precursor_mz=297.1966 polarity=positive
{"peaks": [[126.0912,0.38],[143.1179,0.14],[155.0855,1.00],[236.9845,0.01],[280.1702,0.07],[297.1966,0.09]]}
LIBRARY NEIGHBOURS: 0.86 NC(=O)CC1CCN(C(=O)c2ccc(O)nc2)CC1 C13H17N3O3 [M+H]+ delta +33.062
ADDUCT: [M+H]+
CANDIDATE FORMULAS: C19H24N2O (+1.6 ppm), C16H25FN2O2 (-2.3 ppm), C17H29O2P (-4.0 ppm), C9H25FN8S (-4.6 ppm), C18H29ClO (-4.6 ppm); 8 CHNOPSFCl formulas within 5 ppm
FORMULA: C19H24N2O
FRAGMENTS: 280.1702 C19H22NO+; 155.0855 C12H11+; 143.1179 C7H15N2O+; 126.0912 C7H12NO+
SMILES: CC(NC(=O)C1CCCC1CN)c1cccc2ccccc12
INSTRUMENT: Orbitrap ID-X
COLLISION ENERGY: 20% (normalized)
